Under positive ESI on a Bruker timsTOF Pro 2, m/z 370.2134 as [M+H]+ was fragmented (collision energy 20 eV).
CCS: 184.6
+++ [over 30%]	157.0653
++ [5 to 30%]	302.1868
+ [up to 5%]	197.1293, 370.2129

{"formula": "C21H27N3O3", "smiles": "c1(C(NC(=O)N2CC(C)C(N3CCOCC3)C2)c2ccccc2)ccco1", "name": "N-[(furan-2-yl)(phenyl)methyl]-3-methyl-4-(morpholin-4-yl)pyrrolidine-1-carboxamide"}
